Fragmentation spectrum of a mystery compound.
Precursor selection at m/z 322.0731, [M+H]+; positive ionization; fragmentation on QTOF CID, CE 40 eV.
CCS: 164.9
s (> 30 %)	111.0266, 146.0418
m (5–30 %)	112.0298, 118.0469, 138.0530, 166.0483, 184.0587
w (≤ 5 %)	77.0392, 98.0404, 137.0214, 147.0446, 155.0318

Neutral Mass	321.0646
Precursor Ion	C13H15F3NO3S+
Fragments	166.0483 C6H7F3NO+, 138.0530 C5H7F3N+, 137.0214 C5H4F3O+, 118.0469 C5H6F2N+, 111.0266 C6H7S+
Formula	C13H14F3NO3S
Rdbe	6
Groups	carboxylic acid, amide, pyrrolidine, thiophene, trifluoromethyl
Smiles	Cc1ccc(CC(=O)N2CCC(C(=O)O)(C(F)(F)F)C2)s1
